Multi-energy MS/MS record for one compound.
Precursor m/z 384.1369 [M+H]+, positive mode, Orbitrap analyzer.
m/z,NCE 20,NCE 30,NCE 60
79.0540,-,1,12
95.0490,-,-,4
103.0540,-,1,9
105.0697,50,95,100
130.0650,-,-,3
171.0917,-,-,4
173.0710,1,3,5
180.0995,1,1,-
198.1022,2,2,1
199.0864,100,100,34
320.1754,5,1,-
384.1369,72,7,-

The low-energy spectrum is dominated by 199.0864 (C12H11N2O+), the high-energy spectrum by 105.0697 (C8H9+).
Question: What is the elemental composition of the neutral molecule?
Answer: C20H21N3O3S
Question: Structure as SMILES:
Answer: O=c1ccc(-c2ccccc2)nn1CCNS(=O)(=O)CCc1ccccc1
